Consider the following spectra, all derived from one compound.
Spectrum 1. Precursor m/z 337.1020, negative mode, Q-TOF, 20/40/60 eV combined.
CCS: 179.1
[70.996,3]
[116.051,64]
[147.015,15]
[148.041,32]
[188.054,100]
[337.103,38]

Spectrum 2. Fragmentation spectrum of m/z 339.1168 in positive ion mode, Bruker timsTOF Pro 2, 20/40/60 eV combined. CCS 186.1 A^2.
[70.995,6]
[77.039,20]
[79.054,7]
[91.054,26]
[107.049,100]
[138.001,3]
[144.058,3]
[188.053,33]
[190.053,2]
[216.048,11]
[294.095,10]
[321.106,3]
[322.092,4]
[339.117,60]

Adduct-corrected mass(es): 338.1093 from 337.1020 as [M-H]-; 338.1095 from 339.1168 as [M+H]+.
FORMULA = C19H18N2O2S
FRAGMENTS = from the [M-H]- precursor, 188.054 C11H10NS-, 148.041 C8H6NO2-, 116.051 C8H6N-
SMILES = c1c(O)cccc1CNC(=O)Cc1csc(Cc2ccccc2)n1
